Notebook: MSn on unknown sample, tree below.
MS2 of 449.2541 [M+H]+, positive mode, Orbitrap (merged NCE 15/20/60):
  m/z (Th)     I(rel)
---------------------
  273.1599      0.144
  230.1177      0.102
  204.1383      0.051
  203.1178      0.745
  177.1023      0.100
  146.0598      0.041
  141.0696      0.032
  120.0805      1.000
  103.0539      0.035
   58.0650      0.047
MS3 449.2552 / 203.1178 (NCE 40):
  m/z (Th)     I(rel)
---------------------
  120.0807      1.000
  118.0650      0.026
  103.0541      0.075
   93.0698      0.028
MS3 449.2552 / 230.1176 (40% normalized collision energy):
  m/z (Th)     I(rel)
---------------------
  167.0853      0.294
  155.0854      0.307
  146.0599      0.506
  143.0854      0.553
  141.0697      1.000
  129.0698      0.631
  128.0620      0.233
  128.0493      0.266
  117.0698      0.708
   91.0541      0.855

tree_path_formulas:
C26H33N4O3+, minus C14H18N2O2 gives C12H15N2O+
C26H33N4O3+, minus C12H17N3O gives C14H16NO2+
1. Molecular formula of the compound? C26H32N4O3
2. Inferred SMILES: CC(NC(=O)N1CC(c2ccccc2)C2COCCC21)c1ccc(NC(=O)NC2CC2)cc1
